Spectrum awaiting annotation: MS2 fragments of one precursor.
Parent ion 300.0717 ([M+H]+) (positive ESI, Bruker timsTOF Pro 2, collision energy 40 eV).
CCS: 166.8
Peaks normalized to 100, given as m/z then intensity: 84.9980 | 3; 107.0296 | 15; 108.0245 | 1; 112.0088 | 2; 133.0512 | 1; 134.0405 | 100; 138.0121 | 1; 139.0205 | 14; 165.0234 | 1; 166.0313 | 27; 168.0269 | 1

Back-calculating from [M+H]+, 300.0717 - 1.0073 yields a neutral mass of 299.0644 Da.
Accurate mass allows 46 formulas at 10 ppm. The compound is C14H10FN5S (+1.1 ppm, 12 rings plus double bonds).
Consistent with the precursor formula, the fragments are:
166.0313 C6H6N4S+, loss of C8H5FN
134.0405 C8H5FN+, loss of C6H6N4S
107.0296 C7H4F+, loss of C7H7N5S
For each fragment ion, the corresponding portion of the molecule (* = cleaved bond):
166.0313 *Sc1ncnc2c1cnn2C
134.0405 *Cc1cc(C#N)ccc1F
107.0296 *Cc1cc(*)ccc1F
The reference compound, Cn1ncc2c(SCc3cc(C#N)ccc3F)ncnc21, has the formula C14H10FN5S.
